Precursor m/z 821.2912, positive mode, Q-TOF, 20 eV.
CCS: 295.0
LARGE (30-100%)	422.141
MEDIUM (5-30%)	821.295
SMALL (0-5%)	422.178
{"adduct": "[2M+Na]+", "formula": "C20H19F2N5O2"}
